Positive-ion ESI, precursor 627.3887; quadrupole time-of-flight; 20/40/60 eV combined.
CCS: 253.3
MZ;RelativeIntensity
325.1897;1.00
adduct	[2M+Na]+
formula	C18H26N2O2
fragments	325.1897 C18H26N2NaO2+
